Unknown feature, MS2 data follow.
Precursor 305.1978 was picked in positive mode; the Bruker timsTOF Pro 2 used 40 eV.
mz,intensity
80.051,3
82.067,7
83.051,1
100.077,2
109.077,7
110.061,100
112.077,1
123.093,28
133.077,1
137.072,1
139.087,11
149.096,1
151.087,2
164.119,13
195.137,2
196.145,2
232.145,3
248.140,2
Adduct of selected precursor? [M+H]+
Which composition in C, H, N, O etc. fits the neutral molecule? C16H24N4O2
What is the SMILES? CCc1cnc(Cn2nc(C)c(C3COCCN3C)c2C)o1
